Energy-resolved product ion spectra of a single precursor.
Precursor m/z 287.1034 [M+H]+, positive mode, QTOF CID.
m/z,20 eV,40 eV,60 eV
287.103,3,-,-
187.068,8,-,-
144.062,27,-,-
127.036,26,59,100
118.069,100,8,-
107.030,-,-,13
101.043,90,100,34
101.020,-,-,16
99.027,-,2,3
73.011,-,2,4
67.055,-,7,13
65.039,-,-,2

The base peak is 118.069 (C5H12NS+) when the collision energy is low and 127.036 (C7H5F2+) when it is high.
1. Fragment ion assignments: 144.062 C7H8F2N+; 127.036 C7H5F2+; 118.069 C5H12NS+; 101.043 C5H9S+; 67.055 C5H7+
2. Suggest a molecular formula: C13H16F2N2OS
3. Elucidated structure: O=C(NCc1cc(F)ccc1F)NC1CCSCC1
